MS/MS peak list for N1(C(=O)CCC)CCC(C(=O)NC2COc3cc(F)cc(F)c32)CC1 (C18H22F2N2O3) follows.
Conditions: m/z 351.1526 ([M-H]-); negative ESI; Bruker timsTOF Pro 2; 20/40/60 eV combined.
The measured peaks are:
big peaks [over 30%]: 351.1528 [C18H21F2N2O3-]	143.0316 [C7H5F2O-]	170.0425 [C8H6F2NO-]
mid-size peaks [5 to 30%]: 150.0361 [C8H5FNO-]	129.0160 [C6H3F2O-]	331.1465 [C18H20FN2O3-]	151.0204	130.0297 [C8H4NO-]
small peaks [up to 5%]: 103.0194 [C7H3O-]	102.0356	127.0881 [C6H11N2O-]	281.1116 [C14H15F2N2O2-]
CCS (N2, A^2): 183.4
